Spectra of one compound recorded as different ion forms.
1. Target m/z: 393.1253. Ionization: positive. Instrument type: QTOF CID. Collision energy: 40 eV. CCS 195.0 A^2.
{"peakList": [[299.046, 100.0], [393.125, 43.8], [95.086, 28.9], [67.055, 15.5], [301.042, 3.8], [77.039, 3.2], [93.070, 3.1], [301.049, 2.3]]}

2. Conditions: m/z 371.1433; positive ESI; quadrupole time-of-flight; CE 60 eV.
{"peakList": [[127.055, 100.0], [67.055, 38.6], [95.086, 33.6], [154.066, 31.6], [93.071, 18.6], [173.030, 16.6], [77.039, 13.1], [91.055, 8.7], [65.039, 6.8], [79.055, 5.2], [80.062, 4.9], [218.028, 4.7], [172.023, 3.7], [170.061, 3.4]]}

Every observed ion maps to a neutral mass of 370.1361 from 393.1253 as [M+Na]+; 370.1360 from 371.1433 as [M+H]+.
- Anyone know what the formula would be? C20H22N2O3S
- Annotate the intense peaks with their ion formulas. from the [M+H]+ precursor, 154.066 C11H8N+; 127.055 C10H7+; 95.086 C7H11+; 93.071 C7H9+; 67.055 C5H7+
- Predicted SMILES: C(C1CC1)(C1CC1)N(C)C(=O)CN1c2cccc3cccc(c23)S1(=O)=O
